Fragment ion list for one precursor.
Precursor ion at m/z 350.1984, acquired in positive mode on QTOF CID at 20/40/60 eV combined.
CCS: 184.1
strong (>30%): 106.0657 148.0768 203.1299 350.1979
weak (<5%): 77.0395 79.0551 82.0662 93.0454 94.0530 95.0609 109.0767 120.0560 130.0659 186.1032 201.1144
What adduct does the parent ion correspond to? [M+H]+. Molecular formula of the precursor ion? C20H24N5O+. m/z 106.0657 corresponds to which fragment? C7H8N+. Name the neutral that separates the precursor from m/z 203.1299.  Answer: C9H9NO. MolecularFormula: C20H23N5O. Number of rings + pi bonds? 12. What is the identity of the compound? N-{2-[(4-{[1,2,4]triazolo[4,3-a]pyridin-3-yl}piperidin-1-yl)methyl]phenyl}acetamide. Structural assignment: CC(=O)Nc1ccccc1CN1CCC(c2nnc3ccccn23)CC1.
